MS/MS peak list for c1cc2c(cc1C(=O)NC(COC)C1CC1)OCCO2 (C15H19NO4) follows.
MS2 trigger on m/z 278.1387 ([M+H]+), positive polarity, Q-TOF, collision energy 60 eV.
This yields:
	77.0393		8
	79.0182		7
	79.0548		7
	107.0135		100
	135.0449		34
	163.0407		23
